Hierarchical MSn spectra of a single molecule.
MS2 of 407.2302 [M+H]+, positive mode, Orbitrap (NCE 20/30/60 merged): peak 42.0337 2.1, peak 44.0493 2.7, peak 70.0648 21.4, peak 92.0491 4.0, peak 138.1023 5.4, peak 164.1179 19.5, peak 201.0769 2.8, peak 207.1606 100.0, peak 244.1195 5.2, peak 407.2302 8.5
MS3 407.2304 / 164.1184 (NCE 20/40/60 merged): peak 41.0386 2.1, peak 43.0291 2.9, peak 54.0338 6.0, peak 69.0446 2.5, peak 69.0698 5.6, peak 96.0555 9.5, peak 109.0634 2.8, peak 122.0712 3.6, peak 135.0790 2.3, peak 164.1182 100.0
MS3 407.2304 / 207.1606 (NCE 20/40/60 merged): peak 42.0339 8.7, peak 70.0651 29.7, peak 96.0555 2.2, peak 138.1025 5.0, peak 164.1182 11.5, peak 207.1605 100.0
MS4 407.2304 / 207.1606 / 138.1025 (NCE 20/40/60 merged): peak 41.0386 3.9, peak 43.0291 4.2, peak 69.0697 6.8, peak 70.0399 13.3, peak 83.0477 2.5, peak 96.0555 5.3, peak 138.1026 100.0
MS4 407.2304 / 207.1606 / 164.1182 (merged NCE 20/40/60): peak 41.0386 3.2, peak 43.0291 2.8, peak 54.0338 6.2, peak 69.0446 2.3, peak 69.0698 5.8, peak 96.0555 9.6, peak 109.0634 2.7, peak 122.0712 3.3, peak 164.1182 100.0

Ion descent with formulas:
C21H27N8O+, minus C12H13N5O gives C9H14N3+
C21H27N8O+, minus C10H8N4O gives C11H19N4+, minus C4H7N gives C7H12N3+
C21H27N8O+, minus C10H8N4O gives C11H19N4+, minus C2H5N gives C9H14N3+
{"formula": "C21H26N8O", "smiles": "CC1c2nnc(C3CCCC3)n2CCN1C(=O)Nc1ccn(Cc2ccncc2)n1"}
